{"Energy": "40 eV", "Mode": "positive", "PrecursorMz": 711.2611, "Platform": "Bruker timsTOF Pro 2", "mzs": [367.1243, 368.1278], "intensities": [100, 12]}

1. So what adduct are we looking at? [2M+Na]+
2. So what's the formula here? C16H19F3N2O3
